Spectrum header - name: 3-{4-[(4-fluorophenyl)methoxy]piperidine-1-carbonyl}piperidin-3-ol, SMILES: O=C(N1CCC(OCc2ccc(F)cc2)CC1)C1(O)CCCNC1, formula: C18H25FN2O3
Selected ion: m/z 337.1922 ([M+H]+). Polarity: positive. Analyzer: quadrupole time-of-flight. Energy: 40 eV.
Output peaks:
(82.0660,35), (84.0818,110), (100.0763,236), (109.0454,999), (110.0536,98), (192.1195,21), (210.1297,140)
CCS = 174.8
